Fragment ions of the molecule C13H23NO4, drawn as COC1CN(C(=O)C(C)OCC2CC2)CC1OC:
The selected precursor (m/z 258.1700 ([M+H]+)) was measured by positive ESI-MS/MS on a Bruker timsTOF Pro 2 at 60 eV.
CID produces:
67.041:4[C4H5N+] 68.049:100[C4H6N+] 69.057:6[C4H7N+] 70.029:9[C3H4NO+] 71.049:6[C4H7O+] 80.049:2[C5H6N+] 94.066:29[C6H8N+] 96.079:3[C6H10N+] 98.061:9[C5H8NO+] 100.075:18[C5H10NO+] 111.067:8[C6H9NO+] 126.092:12[C7H12NO+]
